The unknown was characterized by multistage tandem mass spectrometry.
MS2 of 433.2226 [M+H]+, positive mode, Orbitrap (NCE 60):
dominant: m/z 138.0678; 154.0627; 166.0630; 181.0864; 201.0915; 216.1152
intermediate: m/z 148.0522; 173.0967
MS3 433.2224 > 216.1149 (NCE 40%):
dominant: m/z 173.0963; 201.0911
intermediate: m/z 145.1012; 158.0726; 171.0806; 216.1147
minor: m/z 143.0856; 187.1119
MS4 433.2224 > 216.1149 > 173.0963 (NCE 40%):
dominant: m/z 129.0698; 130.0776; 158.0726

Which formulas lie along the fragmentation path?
C24H33O7+ -(C10H17O5)-> C14H16O2+ -(C2H3O)-> C12H13O+
formula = C24H32O7
smiles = COc1cc(C2OC(c3cc(OC)c(OC)c(OC)c3)C(C)C2C)cc(OC)c1OC
name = (2R,3R,4R,5R)-3,4-dimethyl-2,5-bis(3,4,5-trimethoxyphenyl)oxolane
reported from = Virola surinamensis, Piper solmsianum and 2 more
